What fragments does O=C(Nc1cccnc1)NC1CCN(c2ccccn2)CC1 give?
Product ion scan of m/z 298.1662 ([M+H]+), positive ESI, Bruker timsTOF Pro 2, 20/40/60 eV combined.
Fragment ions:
peak_mz	78.0361	80.0504	93.0448	107.0607	121.0403	131.0601	132.0811	146.0853	159.0927	161.1085	162.1164	178.1359
INTENSITY	0.04	0.04	0.11	0.32	1.00	0.04	0.04	0.06	0.04	0.30	0.03	0.34
Ion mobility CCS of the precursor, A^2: 241.7
